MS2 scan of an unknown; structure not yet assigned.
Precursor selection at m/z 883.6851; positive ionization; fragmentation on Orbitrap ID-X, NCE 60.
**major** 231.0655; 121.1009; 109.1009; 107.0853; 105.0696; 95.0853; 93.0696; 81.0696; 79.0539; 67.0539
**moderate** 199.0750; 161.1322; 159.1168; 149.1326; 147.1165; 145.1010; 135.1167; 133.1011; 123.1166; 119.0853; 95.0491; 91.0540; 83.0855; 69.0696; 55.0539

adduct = [M+H]+
formula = C51H94O11
class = Prenol lipids / Polyterpenoids
smiles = CC(C)=CCCC(C)(O)CCCC(C)(O)CCCC(C)(O)CCCC(C)(O)CCCC(C)(O)CCCC(C)=CCCC(C)=CCCC(C)=CCOC1OC(CO)C(O)C(O)C1O
